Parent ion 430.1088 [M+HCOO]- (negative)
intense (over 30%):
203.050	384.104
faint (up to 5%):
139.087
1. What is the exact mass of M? 385.1108
2. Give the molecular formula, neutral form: C16H20FN3O5S
3. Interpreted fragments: 384.104 C16H19FN3O5S-, 203.050 C7H11N2O3S-
4. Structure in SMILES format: Fc1cc(OC)ccc1CNC(=O)N1CC2(C1)C(C(N)=O)CCS2(=O)=O
5. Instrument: Bruker timsTOF Pro 2
6. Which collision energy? 20 eV
7. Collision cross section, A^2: 195.9
